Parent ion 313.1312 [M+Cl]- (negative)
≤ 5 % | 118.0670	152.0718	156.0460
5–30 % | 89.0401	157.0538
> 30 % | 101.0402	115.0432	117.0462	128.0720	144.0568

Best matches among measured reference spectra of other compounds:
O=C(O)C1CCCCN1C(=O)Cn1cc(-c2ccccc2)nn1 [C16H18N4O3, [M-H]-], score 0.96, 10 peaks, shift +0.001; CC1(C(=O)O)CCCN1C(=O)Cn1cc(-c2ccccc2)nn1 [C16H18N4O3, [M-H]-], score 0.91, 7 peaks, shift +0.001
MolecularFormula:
C15H22N2O3
Give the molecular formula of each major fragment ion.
128.0720 C6H10NO2-, 117.0462 C7H5N2-, 89.0401 C7H5-
What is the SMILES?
O=C(CC1=CCCCC1)NCCN1C(=O)CCCC1=O
Which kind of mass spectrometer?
Bruker timsTOF Pro 2
Energy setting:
60 eV
Collision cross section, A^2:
178.9
